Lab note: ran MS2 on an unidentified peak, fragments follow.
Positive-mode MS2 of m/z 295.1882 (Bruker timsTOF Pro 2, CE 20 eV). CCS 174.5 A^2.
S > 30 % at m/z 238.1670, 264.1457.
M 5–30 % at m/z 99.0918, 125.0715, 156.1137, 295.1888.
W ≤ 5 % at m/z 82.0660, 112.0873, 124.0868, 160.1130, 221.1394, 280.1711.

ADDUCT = [M+H]+
FORMULA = C13H22N6O2
SMILES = c1(C)cc(NC(=O)CN2CCC(NC(=O)NC)C2)n(C)n1
